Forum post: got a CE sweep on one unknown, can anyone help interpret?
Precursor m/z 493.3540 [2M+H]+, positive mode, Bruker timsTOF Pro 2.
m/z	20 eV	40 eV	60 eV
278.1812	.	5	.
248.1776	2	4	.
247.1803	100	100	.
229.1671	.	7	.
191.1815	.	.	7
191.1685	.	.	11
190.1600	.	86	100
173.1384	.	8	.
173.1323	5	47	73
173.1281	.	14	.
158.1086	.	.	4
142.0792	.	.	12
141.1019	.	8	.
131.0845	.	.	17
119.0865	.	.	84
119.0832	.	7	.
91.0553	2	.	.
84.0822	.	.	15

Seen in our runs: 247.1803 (C15H23N2O+) tops the low-energy scan, 190.1600 (C13H20N+) tops the high-energy scan.
- What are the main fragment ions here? 247.1803 C15H23N2O+; 191.1685 C13H21N+; 190.1600 C13H20N+; 173.1323 C13H17+; 142.0792 C11H10+; 119.0865 C9H11+; 84.0822 C5H10N+
- Formula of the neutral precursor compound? C15H22N2O
- SMILES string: Cc1cccc(C2CCCCN2C(=O)CN)c1C
